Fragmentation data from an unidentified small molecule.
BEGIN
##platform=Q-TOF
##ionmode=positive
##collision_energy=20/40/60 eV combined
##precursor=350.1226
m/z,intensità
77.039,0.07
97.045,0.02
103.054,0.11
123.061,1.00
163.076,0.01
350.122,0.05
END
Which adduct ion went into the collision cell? [M+H]+. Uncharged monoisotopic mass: 349.1148. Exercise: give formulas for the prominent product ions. 123.061 C8H8F+, 103.054 C8H7+, 77.039 C6H5+. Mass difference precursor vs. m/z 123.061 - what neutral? C10H13NO3S. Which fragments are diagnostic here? 77.039 = phenyl. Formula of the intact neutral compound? C18H20FNO3S. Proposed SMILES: CCS(=O)(=O)c1cccc(CC(=O)NCc2ccc(C)c(F)c2)c1.
